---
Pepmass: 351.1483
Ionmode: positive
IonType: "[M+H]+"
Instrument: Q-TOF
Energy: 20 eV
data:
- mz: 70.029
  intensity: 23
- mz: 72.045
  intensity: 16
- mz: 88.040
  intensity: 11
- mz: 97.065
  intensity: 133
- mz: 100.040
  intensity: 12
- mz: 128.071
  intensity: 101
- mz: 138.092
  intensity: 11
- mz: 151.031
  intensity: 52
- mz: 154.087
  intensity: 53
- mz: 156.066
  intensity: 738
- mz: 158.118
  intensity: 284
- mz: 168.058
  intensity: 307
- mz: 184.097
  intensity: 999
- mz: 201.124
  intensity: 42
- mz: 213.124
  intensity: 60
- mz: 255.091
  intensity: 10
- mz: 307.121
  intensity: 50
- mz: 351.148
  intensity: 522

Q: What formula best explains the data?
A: C18H23ClN2O3
Q: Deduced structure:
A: C1N(C(=O)NC2CC2c2cccc(Cl)c2)CCOC12CCOCC2
Q: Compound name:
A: N-[(1R,2S)-2-(3-chlorophenyl)cyclopropyl]-1,9-dioxa-4-azaspiro[5.5]undecane-4-carboxamide
